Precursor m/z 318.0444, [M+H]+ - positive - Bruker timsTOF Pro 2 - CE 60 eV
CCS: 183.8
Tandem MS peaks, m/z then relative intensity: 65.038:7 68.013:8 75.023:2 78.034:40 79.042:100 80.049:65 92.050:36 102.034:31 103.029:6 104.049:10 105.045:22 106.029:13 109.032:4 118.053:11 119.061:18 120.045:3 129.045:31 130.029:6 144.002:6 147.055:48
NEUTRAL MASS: 317.0367
PRECURSOR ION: C15H10ClFN3O2+
FRAGMENTS: 147.055 C8H7N2O+, 80.049 C5H6N+, 79.042 C5H5N+
FORMULA: C15H9ClFN3O2
SMILES: O=C(Nc1ccc(F)c(Cl)c1)c1cc(-c2cccnc2)on1
NAME: N-(3-chloro-4-fluorophenyl)-5-(pyridin-3-yl)-1,2-oxazole-3-carboxamide
